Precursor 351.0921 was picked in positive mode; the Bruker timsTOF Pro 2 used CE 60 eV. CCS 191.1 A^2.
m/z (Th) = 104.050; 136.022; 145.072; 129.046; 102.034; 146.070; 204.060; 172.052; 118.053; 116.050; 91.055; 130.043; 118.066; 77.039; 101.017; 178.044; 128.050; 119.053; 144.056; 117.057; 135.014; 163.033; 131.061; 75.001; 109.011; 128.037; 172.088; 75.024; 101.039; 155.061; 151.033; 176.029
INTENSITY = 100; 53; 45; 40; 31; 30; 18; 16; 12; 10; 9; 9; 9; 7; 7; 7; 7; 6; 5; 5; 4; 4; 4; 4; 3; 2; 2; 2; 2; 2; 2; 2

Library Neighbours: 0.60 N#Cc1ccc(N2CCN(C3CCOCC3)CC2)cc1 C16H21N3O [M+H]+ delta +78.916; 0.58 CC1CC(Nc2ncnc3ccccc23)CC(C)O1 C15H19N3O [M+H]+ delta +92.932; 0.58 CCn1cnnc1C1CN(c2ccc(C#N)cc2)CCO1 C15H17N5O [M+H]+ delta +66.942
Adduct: [M+H]+
Formula: C18H14N4O2S
Precursor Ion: C18H15N4O2S+
Smiles: CC(Oc1ccc(C#N)cc1)C(=O)Nc1nc(-c2ccccc2)ns1
